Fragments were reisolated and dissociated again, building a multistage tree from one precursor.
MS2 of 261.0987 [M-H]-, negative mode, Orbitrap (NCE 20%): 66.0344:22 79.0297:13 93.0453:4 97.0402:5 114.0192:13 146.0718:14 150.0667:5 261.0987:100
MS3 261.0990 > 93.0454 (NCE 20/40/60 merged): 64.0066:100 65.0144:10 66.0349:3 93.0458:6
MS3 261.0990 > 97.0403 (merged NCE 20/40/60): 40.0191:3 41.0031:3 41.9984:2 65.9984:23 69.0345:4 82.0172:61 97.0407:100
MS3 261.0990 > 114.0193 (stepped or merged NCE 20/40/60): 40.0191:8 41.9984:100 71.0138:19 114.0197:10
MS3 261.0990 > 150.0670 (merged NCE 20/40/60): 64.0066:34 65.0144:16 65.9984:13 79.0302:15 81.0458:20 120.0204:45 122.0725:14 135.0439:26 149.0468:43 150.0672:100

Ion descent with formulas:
C12H13N4O3- -(C7H8N2O3)-> C5H5N2-
C12H13N4O3- -(C8H9N3)-> C4H4NO3-
C12H13N4O3- -(C5H5NO2)-> C7H8N3O-
- Which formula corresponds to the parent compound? C12H14N4O3
- Structure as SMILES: n1(C)ncc(C(=O)NC(C)C(=O)O)c1-n1cccc1
